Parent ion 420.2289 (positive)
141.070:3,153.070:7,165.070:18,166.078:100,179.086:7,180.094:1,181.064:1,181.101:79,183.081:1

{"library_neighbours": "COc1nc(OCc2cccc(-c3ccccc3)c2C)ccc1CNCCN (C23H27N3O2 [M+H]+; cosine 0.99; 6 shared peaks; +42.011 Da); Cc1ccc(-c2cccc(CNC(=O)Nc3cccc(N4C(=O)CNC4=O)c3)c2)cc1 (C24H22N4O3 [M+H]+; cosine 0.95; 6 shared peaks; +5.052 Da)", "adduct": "[M+H]+", "neutral_mass": "419.2209", "formula": "C25H29N3O3", "precursor_ion": "C25H30N3O3+", "smiles": "COc1nc(OCc2cccc(-c3ccccc3)c2C)ccc1CNCCNC(C)=O", "instrument": "Orbitrap ID-X", "collision_energy": "60% (normalized)"}
